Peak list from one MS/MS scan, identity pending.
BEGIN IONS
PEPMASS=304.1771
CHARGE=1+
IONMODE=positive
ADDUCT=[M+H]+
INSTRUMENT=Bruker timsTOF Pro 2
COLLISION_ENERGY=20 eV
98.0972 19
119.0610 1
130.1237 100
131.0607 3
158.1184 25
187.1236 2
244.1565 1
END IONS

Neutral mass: 303.1695
Precursor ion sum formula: C15H22N5O2+
Fragment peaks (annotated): 158.1184 C8H16NO2+, 130.1237 C7H16NO+, 98.0972 C6H12N+
Peak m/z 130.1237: C7H16NO+
What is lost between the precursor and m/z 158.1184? C7H6N4
What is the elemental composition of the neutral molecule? C15H21N5O2
Compute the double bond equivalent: 8
What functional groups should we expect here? ester; methoxy; secondary amine; benzene ring
Putative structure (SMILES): COC(=O)C(NCc1nnnn1-c1ccccc1)C(C)(C)C
